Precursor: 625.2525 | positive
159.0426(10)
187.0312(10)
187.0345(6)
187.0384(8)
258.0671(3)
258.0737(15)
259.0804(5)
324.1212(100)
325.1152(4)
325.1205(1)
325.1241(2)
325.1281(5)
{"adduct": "[2M+Na]+", "formula": "C17H19NO4", "precursor_ion": "C34H38N2NaO8+", "smiles": "COc1ccc(C(NC(=O)C2CC3C=CC2C3)C(=O)O)cc1", "instrument": "Bruker timsTOF Pro 2", "collision_energy": "20/40/60 eV combined", "ccs": "253.2"}
